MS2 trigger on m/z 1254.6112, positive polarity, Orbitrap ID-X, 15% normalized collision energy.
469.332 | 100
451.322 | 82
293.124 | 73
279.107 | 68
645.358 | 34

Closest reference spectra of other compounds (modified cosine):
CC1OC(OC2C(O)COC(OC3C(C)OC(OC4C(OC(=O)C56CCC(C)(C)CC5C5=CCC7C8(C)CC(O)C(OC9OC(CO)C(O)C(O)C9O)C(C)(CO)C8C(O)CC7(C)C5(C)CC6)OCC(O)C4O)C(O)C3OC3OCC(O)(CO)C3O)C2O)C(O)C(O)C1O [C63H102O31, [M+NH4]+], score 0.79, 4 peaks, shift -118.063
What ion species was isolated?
[M+NH4]+
Molecular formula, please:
C58H92O28
Main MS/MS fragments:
293.124 C12H21O8+, 279.107 C11H19O8+
What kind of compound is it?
Prenol lipids / Terpene glycosides
Enter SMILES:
CC1OC(OC2C(O)COC(OC3C(C)OC(OC4C(OC(=O)C56CCC(C)(C)CC5C5=CCC7C8(C)CC(O)C(OC9OC(C(=O)O)C(O)C(O)C9O)C(C)(CO)C8C(O)CC7(C)C5(C)CC6)OCC(O)C4O)C(O)C3O)C2O)C(O)C(O)C1O
Can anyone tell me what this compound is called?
Butyroside C
